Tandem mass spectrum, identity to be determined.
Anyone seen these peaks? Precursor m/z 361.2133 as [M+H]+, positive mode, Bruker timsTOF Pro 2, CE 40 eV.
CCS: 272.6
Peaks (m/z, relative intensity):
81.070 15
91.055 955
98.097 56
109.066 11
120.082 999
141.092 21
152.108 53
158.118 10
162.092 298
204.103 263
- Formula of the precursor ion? C20H29N2O4+
- Any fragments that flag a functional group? 91.055 = benzyl/tropylium
- Elemental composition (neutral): C20H28N2O4
- Resolved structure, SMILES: c1cccc(CN(CCC(=O)NC2(C(=O)OC)CCCCC2)C(C)=O)c1
